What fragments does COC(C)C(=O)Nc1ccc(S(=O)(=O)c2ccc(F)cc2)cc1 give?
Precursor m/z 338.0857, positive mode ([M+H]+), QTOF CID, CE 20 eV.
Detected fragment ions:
93.0580 4
95.0296 2
147.0685 13
158.9915 5
252.0499 100
266.0655 5
278.0655 42
306.0605 3
338.0865 13
